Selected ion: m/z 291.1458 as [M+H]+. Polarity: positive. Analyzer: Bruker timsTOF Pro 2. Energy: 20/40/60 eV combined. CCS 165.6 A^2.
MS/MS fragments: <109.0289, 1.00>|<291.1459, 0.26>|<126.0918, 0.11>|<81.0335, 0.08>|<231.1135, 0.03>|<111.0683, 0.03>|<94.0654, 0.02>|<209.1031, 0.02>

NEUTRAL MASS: 290.1379
FORMULA: C14H18N4O3
PRECURSOR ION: C14H19N4O3+
FRAGMENTS: 126.0918 C7H12NO+, 109.0289 C6H5O2+, 81.0335 C5H5O+
RDBE: 8
GROUPS: amide; methoxy; pyrrolidine; furan
SMILES: COC1CN(C(=O)c2coc(C)c2)CC1c1cn(C)nn1
NAME: 4-[(3S,4S)-4-methoxy-1-(5-methylfuran-3-carbonyl)pyrrolidin-3-yl]-1-methyl-1H-1,2,3-triazole
